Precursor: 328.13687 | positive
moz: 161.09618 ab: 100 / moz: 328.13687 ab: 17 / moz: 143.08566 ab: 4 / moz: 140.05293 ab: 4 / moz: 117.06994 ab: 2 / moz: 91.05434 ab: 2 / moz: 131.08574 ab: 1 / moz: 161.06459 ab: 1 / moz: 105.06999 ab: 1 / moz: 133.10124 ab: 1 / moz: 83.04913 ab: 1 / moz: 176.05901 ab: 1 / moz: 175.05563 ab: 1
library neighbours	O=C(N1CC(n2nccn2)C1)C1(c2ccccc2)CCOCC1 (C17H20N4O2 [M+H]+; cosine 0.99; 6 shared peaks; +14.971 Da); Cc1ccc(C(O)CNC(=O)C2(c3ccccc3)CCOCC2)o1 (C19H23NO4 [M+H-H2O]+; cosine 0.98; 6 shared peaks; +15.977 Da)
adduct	[M+H-H2O]+
neutral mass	345.1399
candidate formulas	C19H23NO3S (+0.9 ppm), C12H23N7OS2 (-1.1 ppm), C19H21ClFN3 (-1.9 ppm), C16H21F2NO5 (+4.0 ppm), C9H24FN7O2S2 (-4.4 ppm); 29 CHNOPSFCl formulas within 5 ppm
formula	C19H23NO3S
smiles	C1(C(=O)NCC(C)(O)c2cccs2)(c2ccccc2)CCOCC1
instrument	Orbitrap ID-X
collision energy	NCE 20
